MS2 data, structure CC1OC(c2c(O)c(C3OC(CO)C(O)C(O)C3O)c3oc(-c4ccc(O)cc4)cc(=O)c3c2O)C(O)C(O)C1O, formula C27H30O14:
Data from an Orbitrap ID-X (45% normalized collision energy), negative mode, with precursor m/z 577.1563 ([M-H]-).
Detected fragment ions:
(311.054, 5) <C17H11O6->
(323.055, 4) <C18H11O6->
(325.071, 7) <C18H13O6->
(353.066, 86) <C19H13O7->
(355.082, 4) <C19H15O7->
(365.066, 10) <C20H13O7->
(383.076, 100) <C20H15O8->
(395.076, 9) <C21H15O8->
(413.087, 8) <C21H17O9->
(439.103, 5) <C23H19O9->
(457.114, 7) <C23H21O10->
(503.119, 4) <C24H23O12->
